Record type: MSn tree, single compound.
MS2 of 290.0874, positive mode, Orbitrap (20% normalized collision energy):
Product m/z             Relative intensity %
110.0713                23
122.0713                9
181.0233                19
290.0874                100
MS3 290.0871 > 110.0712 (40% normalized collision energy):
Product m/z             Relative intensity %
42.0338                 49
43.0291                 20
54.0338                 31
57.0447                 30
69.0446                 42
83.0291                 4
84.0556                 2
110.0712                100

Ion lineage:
C13H13FN5S+ -(C8H5FN2S)-> C5H8N3+
adduct	[M+H]+
formula	C13H12FN5S
smiles	Cc1nc(C2CN(c3nc4cccc(F)c4s3)C2)n[nH]1
